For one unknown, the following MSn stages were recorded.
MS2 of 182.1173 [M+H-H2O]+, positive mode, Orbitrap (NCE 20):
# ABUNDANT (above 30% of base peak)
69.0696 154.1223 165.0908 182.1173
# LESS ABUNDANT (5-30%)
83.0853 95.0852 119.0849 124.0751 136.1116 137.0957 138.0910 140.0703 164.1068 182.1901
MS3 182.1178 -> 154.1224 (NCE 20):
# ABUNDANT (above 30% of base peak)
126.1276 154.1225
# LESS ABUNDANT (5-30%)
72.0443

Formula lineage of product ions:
C10H16NO2+ -(CO)-> C9H16NO+
FORMULA	C10H17NO3
NAME	2-(2-methylpropyl)-6-oxopiperidine-4-carboxylic acid
SMILES	CC(C)CC1CC(C(=O)O)CC(=O)N1
